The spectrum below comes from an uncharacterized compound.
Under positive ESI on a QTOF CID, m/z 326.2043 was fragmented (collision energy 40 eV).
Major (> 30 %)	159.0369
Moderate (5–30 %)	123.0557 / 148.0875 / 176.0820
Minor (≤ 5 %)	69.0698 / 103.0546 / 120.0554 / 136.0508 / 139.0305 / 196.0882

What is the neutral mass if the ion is [M+H]+? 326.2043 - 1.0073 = 325.1970 Da.
10 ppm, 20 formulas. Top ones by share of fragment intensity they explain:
C19H29ClFN -0.7 ppm, 86%
C12H23N9O2 -1.4 ppm, 95%
C17H25F2N3O +1.4 ppm, 100%
C20H24FN3 +4.9 ppm, 88%
Formula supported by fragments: C17H25F2N3O, +1.4 ppm, RDBE 6.
Subformula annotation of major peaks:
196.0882 C9H11FN3O+, loss of C8H15F
176.0820 C9H10N3O+, loss of C8H16F2
159.0369 C6H5F2N2O+, loss of C11H21N
139.0305 C6H4FN2O+, loss of C11H22FN
123.0557 C6H7N2O+, loss of C11H19F2N
69.0698 C5H9+, loss of C12H17F2N3O
Bond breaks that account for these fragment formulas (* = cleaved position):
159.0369 *C(=O)c1cnn(C)c1C(F)F
Identified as C1CC(N(C(=O)c2cnn(C)c2C(F)F)C2CC2)CCC1CC (molecular formula C17H25F2N3O).
Note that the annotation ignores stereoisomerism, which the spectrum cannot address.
